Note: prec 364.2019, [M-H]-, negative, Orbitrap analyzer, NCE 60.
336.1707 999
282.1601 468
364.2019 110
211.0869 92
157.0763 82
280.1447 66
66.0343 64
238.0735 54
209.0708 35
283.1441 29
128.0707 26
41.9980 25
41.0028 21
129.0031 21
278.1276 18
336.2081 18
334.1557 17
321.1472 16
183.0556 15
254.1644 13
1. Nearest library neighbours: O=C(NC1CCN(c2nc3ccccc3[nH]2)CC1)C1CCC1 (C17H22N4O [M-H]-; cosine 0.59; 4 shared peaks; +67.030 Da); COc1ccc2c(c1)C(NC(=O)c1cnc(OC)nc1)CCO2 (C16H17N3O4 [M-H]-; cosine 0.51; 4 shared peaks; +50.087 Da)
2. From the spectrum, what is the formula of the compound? C22H27N3O2
3. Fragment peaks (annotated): 336.1707 C20H22N3O2-; 282.1601 C17H20N3O-; 211.0869 C13H11N2O-
4. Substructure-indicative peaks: 41.9980 = cyanate
5. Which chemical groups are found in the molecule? amide; benzene ring; pyridine
6. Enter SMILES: Cc1ccc2c(C(=O)N3CCCCCC3)cc(NC(=O)C3CCC3)cc2n1
7. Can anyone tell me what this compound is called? N-[5-(AZEPANE-1-CARBONYL)-2-METHYLQUINOLIN-7-YL]CYCLOBUTANECARBOXAMIDE
